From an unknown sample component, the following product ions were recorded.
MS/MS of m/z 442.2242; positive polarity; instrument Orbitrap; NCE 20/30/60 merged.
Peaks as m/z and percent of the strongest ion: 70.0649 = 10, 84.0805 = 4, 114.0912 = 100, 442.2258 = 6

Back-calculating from [M+H]+, 442.2242 - 1.0073 yields a neutral mass of 441.2169 Da.
Mass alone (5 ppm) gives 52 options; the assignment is C26H27N5O2, error +1.0 ppm, RDBE 16.
Subformula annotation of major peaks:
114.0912 C6H12NO+, loss of C20H16N4O
84.0805 C5H10N+, loss of C21H18N4O2
70.0649 C4H8N+, loss of C22H20N4O2
The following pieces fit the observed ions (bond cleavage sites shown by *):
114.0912 *CCN1CCOCC1
Compound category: Quinolines and derivatives
Answer: C26H27N5O2, c1ccc(-c2nn3c(c2-c2ccnc4cc(OCCN5CCOCC5)ccc24)CCC3)nc1
